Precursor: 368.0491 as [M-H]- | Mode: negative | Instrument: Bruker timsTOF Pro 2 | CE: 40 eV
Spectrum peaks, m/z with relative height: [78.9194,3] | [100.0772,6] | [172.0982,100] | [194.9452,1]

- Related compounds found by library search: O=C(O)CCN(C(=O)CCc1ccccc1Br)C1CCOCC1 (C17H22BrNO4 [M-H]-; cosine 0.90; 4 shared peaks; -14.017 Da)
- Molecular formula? C16H20BrNO4
- Which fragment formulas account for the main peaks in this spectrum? 172.0982 C8H14NO3-, 100.0772 C5H10NO-
- Diagnostic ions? 78.9194 = bromide
- Compound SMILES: C1(N(CCC(=O)O)C(=O)Cc2ccccc2Br)CCOCC1
